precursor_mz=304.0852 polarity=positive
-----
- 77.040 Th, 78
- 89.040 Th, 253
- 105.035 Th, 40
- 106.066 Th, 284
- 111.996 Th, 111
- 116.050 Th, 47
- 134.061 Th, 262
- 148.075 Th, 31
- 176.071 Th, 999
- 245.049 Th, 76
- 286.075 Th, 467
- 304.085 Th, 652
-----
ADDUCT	[M+H]+
NEUTRAL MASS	303.0775
CANDIDATE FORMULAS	C8H14ClN9S (-0.7 ppm), C15H14ClN3O2 (+1.5 ppm), C9H16ClF2N3O4 (-6.0 ppm), C9H14F4N3O2P (+6.4 ppm), C8H19ClFN5S2 (+8.2 ppm); 50 CHNOPSFCl formulas within 10 ppm
FORMULA	C15H14ClN3O2
FRAGMENTS	286.075 C15H13ClN3O+; 245.049 C13H10ClN2O+; 176.071 C10H10NO2+; 134.061 C8H8NO+; 111.996 C5H3ClN+; 106.066 C7H8N+; 89.040 C7H5+; 77.040 C6H5+
NEUTRAL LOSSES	H2O (water) to 286.075
DIAGNOSTIC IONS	105.035 = benzoyl; 77.040 = phenyl
GROUPS	amide, benzene ring, pyridine, aryl chloride
SMILES	CC(=O)NCc1ccc(C(=O)Nc2ccc(Cl)cn2)cc1
INSTRUMENT	Bruker timsTOF Pro 2
COLLISION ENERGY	20/40/60 eV combined
CCS	174.5
